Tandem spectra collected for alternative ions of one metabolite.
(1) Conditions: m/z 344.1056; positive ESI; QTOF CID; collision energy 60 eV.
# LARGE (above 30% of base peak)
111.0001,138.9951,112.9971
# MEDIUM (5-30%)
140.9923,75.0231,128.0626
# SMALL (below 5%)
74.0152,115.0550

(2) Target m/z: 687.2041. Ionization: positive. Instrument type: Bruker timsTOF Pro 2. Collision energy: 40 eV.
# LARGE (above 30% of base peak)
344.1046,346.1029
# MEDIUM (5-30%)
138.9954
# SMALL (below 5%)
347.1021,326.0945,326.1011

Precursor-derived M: 343.0983 from 344.1056 as [M+H]+; 343.0984 from 687.2041 as [2M+H]+.
State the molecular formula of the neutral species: C19H18ClNO3. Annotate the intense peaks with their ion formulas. from the [M+H]+ precursor, 138.9951 C7H4ClO+, 128.0626 C10H8+, 111.0001 C6H4Cl+, 75.0231 C6H3+, 74.0152 C6H2+. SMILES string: O=C(O)c1ccccc1C1CCN(C(=O)c2ccc(Cl)cc2)CC1.
